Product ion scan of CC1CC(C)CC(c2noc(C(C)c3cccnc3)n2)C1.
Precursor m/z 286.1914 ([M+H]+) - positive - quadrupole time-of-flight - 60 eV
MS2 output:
77.039 10 C6H5+
78.034 14 C5H4N+
79.042 12 C5H5N+
79.054 5
80.050 3 C5H6N+
106.065 100 C7H8N+
Ion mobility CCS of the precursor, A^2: 181.8
